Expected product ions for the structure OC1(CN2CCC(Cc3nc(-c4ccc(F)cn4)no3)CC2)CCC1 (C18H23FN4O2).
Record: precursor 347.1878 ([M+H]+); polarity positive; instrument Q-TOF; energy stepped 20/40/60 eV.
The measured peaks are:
347.188 | 1000 = C18H24FN4O2+
122.097 | 477 = C8H12N+
82.065 | 158 = C5H8N+
329.178 | 139 = C18H22FN4O+
138.047 | 87 = C6H5FN3+
301.146 | 83 = C16H18FN4O+
148.113 | 56 = C10H14N+
263.130 | 44 = C13H16FN4O+
